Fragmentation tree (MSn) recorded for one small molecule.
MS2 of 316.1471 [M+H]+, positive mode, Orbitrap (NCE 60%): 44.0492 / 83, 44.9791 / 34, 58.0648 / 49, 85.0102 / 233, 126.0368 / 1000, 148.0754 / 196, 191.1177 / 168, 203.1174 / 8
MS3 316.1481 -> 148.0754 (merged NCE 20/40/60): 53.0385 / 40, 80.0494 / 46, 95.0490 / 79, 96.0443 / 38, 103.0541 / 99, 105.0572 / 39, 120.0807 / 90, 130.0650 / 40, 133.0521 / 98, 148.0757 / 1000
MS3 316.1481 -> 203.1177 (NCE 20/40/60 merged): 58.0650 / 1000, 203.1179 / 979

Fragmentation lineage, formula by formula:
C17H22N3OS+ -(C8H12N2S)-> C9H10NO+
C17H22N3OS+ -(C5H7NS)-> C12H15N2O+
Q: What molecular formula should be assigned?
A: C17H21N3OS
Q: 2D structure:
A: n12c(cccc1=O)C1CC(CN(Cc3sc(C)nc3C)C1)C2
